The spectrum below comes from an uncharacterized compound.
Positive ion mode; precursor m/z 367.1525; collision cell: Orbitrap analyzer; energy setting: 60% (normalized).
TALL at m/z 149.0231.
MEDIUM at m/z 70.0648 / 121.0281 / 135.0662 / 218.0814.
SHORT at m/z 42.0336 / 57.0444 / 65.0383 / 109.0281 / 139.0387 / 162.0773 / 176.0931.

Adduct [M+H]+ -> M = 367.1525 - 1.0073 = 366.1452 Da
5 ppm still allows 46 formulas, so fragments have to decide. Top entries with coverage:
C15H19FN6O4 +0.1 ppm, 100%
C16H23N4O4P -1.3 ppm, 97%
C18H18N6O3 +3.2 ppm, 100%
Candidate C18H18N6O3 preferred (+3.2 ppm, RDBE 13); candidates such as C15H19FN6O4 achieve the same coverage only with more heteroatom kinds.
Diagnostic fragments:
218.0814 C12H12NO3+, loss of C6H7N5
149.0231 C8H5O3+, loss of C10H14N6
135.0662 C6H7N4+, loss of C12H12N2O3
121.0281 C7H5O2+, loss of C11H14N6O
70.0648 C4H8N+, loss of C14H11N5O3
65.0383 C5H5+, loss of C13H14N6O3
Spectrum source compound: Cc1nnc2ccc(N3CCN(C(=O)c4ccc5c(c4)OCO5)CC3)nn12, C18H18N6O3.
